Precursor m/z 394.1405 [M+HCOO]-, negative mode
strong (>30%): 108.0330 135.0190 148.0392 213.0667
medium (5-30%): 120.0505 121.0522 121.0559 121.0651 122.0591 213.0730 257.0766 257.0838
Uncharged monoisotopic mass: 349.1426
Formula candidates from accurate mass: C12H23N5O5S (+0.9 ppm), C20H19N3O3 (-1.0 ppm), C13H24F4NO3P (-2.0 ppm), C18H24NO4P (-5.7 ppm), C18H16FN7 (-8.1 ppm); 63 CHNOPSFCl formulas within 10 ppm
What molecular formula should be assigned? C20H19N3O3
From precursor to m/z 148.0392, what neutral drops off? C13H14N2O3
Best-matching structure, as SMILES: O=C(NCc1cccc(O)c1)Nc1ccc(OCc2ccccc2)nc1
Instrument: Bruker timsTOF Pro 2
Energy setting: 40 eV
CCS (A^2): 203.6
